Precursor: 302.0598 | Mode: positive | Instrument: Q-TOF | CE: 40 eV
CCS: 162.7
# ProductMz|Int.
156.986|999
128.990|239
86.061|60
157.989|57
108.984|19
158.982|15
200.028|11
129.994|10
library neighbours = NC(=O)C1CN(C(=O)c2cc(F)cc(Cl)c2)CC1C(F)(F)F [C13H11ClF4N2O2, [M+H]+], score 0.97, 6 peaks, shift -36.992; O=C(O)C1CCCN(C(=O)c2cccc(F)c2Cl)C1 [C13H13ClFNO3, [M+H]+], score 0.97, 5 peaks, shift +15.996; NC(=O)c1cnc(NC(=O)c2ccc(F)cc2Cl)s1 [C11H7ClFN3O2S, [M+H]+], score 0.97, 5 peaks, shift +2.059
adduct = [M+H]+
formula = C13H13ClFNO4
smiles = O=C(O)CC1COCCN1C(=O)c1ccc(F)c(Cl)c1
